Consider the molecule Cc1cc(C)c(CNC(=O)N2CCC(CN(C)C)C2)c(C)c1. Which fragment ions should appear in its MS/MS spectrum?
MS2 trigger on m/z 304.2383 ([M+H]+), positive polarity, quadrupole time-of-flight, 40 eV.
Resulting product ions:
MZ <- c(133.102, 155.118, 105.070, 91.055)
intensity <- c(100, 6, 6, 2)
